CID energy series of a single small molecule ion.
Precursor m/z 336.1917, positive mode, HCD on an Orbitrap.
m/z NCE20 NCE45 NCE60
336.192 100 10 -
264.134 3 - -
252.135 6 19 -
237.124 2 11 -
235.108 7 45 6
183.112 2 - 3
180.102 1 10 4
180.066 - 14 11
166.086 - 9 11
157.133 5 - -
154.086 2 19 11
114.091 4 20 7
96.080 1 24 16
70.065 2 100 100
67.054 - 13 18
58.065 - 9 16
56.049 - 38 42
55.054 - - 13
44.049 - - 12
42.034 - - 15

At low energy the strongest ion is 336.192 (C17H26N3O4+), but at high energy 70.065 (C4H8N+) outgrows it.
Adduct	[M+H]+
Fragments	252.135 C12H18N3O3+, 237.124 C12H17N2O3+, 235.108 C12H15N2O3+, 180.066 C9H10NO3+, 166.086 C9H12NO2+, 154.086 C8H12NO2+, 114.091 C6H12NO+, 96.080 C6H10N+
Formula	C17H25N3O4
Name	1-(3,5-Dimethoxyphenyl)-3-[1-(oxan-4-yl)azetidin-3-yl]urea
Smiles	COc1cc(NC(=O)NC2CN(C3CCOCC3)C2)cc(OC)c1
